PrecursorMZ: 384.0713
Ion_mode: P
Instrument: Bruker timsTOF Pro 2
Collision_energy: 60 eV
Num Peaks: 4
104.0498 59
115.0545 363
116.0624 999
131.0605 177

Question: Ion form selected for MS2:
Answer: [M+H]+
Question: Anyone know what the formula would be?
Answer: C19H18BrN3O
Question: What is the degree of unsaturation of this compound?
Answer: 12
Question: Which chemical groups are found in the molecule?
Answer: amide; benzene ring; imidazole; aryl bromide
Question: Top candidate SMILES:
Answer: CN(Cc1nc2ccccc2[nH]1)C(=O)C1(c2ccc(Br)cc2)CC1
Question: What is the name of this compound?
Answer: N-[(1H-1,3-benzodiazol-2-yl)methyl]-1-(4-bromophenyl)-N-methylcyclopropane-1-carboxamide
